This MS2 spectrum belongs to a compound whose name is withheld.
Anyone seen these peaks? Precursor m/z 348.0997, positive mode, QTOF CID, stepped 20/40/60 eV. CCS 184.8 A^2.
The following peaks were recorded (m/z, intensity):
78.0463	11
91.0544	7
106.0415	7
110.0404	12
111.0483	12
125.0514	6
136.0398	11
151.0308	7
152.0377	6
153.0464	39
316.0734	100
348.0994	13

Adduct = [M+H]+
Precursor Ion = C16H15FN3O5+
Neutral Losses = CH4O (methanol) to 316.0734
Diagnostic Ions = 91.0544 = benzyl/tropylium
Formula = C16H14FN3O5
Rdbe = 11
Groups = amide, methoxy, nitro, carbamate, benzene ring, aryl fluoride
Smiles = COC(=O)Nc1cc(NC(=O)Cc2ccc([N+](=O)[O-])cc2)ccc1F
